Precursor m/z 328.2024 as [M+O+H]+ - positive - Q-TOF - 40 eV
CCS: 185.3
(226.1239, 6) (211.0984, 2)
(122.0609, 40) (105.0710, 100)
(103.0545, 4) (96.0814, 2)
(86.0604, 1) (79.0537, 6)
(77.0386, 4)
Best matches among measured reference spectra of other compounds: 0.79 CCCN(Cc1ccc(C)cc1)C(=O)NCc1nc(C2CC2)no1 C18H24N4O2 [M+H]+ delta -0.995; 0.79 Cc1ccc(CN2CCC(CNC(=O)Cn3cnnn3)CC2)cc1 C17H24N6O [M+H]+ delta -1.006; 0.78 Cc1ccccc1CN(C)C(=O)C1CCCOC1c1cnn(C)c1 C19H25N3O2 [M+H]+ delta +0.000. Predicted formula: C19H25N3O. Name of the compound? 2,5-dimethyl-N-{1-[(4-methylphenyl)methyl]pyrrolidin-3-yl}-1H-pyrrole-3-carboxamide. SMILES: Cc1ccc(CN2CCC(NC(=O)c3cc(C)[nH]c3C)C2)cc1.
